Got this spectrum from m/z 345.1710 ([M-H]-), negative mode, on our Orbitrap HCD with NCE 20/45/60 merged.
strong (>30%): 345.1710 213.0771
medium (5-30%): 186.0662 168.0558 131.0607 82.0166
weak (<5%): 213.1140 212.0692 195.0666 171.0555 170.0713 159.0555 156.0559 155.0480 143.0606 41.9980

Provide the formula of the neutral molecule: C21H22N4O. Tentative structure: CC(CCc1ccccc1)N1CC(O)=C(c2nc3ccccc3[nH]2)C1=N.
